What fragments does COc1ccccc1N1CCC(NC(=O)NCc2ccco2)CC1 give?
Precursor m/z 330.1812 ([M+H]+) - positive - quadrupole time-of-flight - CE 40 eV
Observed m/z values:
Big peaks (> 30 %)	136.0762 [C8H10NO+] 162.0918 [C10H12NO+] 190.1233 [C12H16NO+]
Mid-size peaks (5–30 %)	81.0342 [C5H5O+] 121.0524 [C7H7NO+] 134.0605 [C8H8NO+] 135.0678 [C8H9NO+] 148.0766 [C9H10NO+] 174.0919 [C11H12NO+] 175.0990 [C11H13NO+] 188.1077 [C12H14NO+] 233.1288 [C13H17N2O2+]
Ion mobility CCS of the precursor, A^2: 178.1
